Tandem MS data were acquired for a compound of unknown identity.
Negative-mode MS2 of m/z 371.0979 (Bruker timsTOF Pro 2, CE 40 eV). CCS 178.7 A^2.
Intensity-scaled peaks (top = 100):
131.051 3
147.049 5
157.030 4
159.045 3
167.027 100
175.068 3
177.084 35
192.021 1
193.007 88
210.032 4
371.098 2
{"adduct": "[M-H]-", "formula": "C20H18ClFN2O2", "groups": "amide; benzene ring; indole; aryl fluoride; aryl chloride", "smiles": "O=C(Cc1cc(Cl)cc2c1OCC2)NCCc1c[nH]c2cc(F)ccc12"}
